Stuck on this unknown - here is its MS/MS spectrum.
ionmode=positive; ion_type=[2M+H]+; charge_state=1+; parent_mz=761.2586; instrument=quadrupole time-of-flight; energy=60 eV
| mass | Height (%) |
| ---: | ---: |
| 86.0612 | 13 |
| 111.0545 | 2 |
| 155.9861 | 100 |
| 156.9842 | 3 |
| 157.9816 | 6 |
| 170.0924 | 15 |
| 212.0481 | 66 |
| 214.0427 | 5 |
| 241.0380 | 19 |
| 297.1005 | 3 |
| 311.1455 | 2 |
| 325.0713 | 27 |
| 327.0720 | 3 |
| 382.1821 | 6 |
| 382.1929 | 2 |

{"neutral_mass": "380.1251", "formula": "C17H21ClN4O4", "smiles": "Cc1nnc(C2CC(O)CN2C(=O)c2cnc(OCC(C)C)c(Cl)c2)o1"}
